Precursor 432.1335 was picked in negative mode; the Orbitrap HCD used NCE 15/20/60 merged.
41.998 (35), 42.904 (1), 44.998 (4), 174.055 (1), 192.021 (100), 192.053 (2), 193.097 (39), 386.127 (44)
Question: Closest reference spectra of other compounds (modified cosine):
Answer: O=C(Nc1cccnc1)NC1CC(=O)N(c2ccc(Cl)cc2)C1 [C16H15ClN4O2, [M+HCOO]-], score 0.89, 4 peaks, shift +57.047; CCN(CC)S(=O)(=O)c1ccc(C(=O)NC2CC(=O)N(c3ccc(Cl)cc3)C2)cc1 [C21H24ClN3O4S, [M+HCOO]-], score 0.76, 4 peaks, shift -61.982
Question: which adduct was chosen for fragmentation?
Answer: [M+HCOO]-
Question: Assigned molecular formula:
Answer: C20H22ClN3O3
Question: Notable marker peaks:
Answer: 41.998 = cyanate
Question: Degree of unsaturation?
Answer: 11
Question: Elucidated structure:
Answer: N1(c2ccc(Cl)cc2)CC(NC(=O)N(CCO)Cc2ccccc2)CC1=O
